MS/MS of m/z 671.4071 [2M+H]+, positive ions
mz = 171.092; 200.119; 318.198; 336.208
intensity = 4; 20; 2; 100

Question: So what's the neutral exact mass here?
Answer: 335.1998
Question: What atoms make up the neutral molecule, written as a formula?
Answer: C21H25N3O
Question: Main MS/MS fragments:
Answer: 336.208 C21H26N3O+; 200.119 C12H14N3+; 171.092 C11H11N2+
Question: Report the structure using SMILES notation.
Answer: C1CC2CC1CC2CC(=O)N1CCC(c2ccc3cccnc3n2)C1
Question: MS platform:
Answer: Bruker timsTOF Pro 2
Question: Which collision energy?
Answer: 20/40/60 eV combined
Question: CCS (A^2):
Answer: 252.8
